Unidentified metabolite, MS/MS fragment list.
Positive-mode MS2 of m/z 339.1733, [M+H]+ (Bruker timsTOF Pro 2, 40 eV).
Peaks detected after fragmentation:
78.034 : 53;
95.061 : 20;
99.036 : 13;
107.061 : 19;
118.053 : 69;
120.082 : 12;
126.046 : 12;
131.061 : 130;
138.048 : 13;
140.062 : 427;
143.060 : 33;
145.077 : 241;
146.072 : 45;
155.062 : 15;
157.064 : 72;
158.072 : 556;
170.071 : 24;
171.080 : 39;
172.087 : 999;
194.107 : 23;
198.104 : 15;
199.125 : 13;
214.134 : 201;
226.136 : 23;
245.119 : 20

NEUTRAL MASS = 338.1655
PRECURSOR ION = C18H20FN6+
FRAGMENTS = 172.087 C10H10N3+, 158.072 C9H8N3+, 140.062 C6H7FN3+
FORMULA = C18H19FN6
RDBE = 12
GROUPS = aniline nitrogen; pyridine; pyrazole; aryl fluoride
NAME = 2-[7,7-dimethyl-1-(pyridin-2-yl)-1H,4H,5H,6H,7H,8H-pyrazolo[4,3-c]azepin-5-yl]-5-fluoropyrazine
SMILES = CC1(C)Cc2c(cnn2-c2ccccn2)CN(c2cnc(F)cn2)C1
